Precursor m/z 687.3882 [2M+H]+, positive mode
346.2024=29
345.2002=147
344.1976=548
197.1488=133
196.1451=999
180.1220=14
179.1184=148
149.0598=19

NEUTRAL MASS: 343.1896
FORMULA: C19H25N3O3
FRAGMENTS: 344.1976 C19H26N3O3+; 196.1451 C10H18N3O+; 179.1184 C10H15N2O+
SMILES: Cc1cc(C)c(O)c(C(=O)NC2CCc3c(nc(C)n3CCO)C2)c1
INSTRUMENT: Bruker timsTOF Pro 2
COLLISION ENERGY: 60 eV
CCS: 250.8
